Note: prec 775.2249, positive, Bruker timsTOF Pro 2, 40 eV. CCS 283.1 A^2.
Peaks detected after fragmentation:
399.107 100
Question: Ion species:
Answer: [2M+Na]+
Question: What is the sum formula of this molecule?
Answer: C20H16N4O4
Question: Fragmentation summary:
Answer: 399.107 C20H16N4NaO4+
